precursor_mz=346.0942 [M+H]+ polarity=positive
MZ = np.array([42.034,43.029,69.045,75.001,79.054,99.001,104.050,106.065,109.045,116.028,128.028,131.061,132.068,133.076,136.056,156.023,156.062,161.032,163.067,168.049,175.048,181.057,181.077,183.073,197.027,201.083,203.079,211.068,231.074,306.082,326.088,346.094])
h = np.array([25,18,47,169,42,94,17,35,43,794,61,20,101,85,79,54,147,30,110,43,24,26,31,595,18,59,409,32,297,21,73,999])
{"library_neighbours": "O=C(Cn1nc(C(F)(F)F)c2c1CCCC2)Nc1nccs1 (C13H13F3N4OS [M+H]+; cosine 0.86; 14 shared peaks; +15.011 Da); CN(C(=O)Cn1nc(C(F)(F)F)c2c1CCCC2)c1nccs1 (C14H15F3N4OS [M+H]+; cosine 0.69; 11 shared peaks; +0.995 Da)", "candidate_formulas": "C13H14F3N5OS (-0.6 ppm), C16H16N3O4P (-2.7 ppm), C14H19NO7S (-3.8 ppm), C12H13F2N5O5 (-4.5 ppm); 40 CHNOPSFCl formulas within 5 ppm", "formula": "C13H14F3N5OS", "smiles": "Cc1nnc(NC(=O)Cn2nc(C(F)(F)F)c3c2CCCC3)s1", "instrument": "Orbitrap ID-X", "collision_energy": "merged NCE 15/20/30/60"}
